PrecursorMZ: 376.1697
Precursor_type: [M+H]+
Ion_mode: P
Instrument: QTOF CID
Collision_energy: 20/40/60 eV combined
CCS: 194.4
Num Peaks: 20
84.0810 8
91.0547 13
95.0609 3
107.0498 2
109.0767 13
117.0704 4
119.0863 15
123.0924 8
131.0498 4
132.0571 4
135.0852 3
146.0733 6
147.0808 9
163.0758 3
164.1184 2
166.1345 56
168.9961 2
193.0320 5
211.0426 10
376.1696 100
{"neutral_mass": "375.1617", "precursor_ion": "C19H26N3O3S+", "fragments": "211.0426 C10H11O3S+; 166.1345 C9H16N3+; 147.0808 C10H11O+; 123.0924 C7H11N2+; 119.0863 C9H11+; 109.0767 C6H9N2+; 91.0547 C7H7+; 84.0810 C5H10N+", "diagnostic_ions": "91.0547 = benzyl/tropylium; 84.0810 = tetrahydropyridinium (piperidine type)", "formula": "C19H25N3O3S", "rdbe": "9", "groups": "sulfonamide, benzene ring, piperidine, pyrazole", "smiles": "Cn1nccc1C1CCN(S(=O)(=O)c2cccc3c2OC(C)(C)C3)CC1", "name": "1-[(2,2-dimethyl-2,3-dihydro-1-benzofuran-7-yl)sulfonyl]-4-(1-methyl-1H-pyrazol-5-yl)piperidine"}
